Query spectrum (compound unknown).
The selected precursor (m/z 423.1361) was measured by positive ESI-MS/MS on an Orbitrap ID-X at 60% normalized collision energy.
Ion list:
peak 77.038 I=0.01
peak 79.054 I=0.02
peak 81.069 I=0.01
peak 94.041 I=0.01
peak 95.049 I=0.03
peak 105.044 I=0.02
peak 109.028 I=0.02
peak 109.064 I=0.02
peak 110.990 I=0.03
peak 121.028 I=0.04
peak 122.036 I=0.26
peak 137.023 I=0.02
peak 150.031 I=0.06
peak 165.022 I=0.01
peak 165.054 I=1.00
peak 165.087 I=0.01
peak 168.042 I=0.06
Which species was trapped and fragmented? [M+H]+
Q: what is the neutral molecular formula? C23H22N2O4S
Structure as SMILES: COc1cccc(C(=O)Nc2ccc3c(c2)N(C(=O)c2cccs2)CCC3)c1OC
Exam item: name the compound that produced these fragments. 2,3-dimethoxy-N-[1-(thiophene-2-carbonyl)-1,2,3,4-tetrahydroquinolin-7-yl]benzamide
